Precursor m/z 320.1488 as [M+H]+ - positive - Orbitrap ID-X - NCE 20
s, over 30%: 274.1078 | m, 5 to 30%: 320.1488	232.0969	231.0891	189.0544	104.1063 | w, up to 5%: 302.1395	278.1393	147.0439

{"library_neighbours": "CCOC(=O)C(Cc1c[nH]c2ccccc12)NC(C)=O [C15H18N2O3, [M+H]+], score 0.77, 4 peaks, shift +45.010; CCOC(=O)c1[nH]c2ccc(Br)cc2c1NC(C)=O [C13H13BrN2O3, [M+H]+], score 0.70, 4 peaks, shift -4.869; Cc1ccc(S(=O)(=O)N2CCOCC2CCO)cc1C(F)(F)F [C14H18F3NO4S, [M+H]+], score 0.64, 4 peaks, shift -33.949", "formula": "C17H21NO5", "fragments": "274.1078 C15H16NO4+, 232.0969 C13H14NO3+, 231.0891 C13H13NO3+, 189.0544 C11H9O3+, 104.1063 C5H14NO+", "neutral_losses": "C2H6O (ethanol) to 274.1078", "smiles": "CCOCCCN1C(=O)C(O)=C(C(C)=O)C1c1ccc(O)cc1"}
